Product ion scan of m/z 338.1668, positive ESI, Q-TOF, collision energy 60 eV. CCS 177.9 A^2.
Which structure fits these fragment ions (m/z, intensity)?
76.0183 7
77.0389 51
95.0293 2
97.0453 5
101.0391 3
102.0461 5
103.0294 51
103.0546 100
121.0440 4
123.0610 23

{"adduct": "[M+H]+", "neutral_mass": "337.1590", "formula": "C20H20FN3O", "rdbe": "12", "smiles": "c1(C#N)ccc(C(=O)N(CCc2cccc(F)c2)C2CCCC2)nc1"}
